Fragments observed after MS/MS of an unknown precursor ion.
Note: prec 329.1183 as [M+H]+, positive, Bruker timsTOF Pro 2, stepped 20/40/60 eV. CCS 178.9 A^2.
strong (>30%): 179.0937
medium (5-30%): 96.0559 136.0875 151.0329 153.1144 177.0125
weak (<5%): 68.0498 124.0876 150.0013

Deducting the [M+H]+ adduct from the precursor gives 329.1183 - 1.0073 = 328.1110 Da.
Formula: C15H16N6OS, +1.2 ppm, RDBE 11 (one of 67 candidates at 10 ppm).
Can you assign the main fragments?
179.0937 C8H11N4O+, loss of C7H6N2S
177.0125 C8H5N2OS+, loss of C7H12N4
153.1144 C7H13N4+, loss of C8H4N2OS
151.0329 C7H7N2S+, loss of C8H10N4O
136.0875 C7H10N3+, loss of C8H7N3OS
96.0559 C4H6N3+, loss of C11H11N3OS
Candidate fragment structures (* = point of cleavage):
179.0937 *C(=O)NCc1nnc(C)n1C1CC1
177.0125 *C(=O)Nc1nc2ccccc2s1
153.1144 *NCc1nnc(C)n1C1CC1
151.0329 *Nc1nc2ccccc2s1
Spectrum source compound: Cc1nnc(CNC(=O)Nc2nc3ccccc3s2)n1C1CC1, C15H16N6OS.
